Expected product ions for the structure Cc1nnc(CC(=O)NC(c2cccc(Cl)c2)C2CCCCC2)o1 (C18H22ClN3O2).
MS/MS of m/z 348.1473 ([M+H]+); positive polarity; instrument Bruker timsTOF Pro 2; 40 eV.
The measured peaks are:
weak (below 5%): 103.0547; 97.0403; 95.0862
medium (5-30%): 151.0311; 142.0615; 139.0314; 125.0348
strong (above 30% of base peak): 125.0157
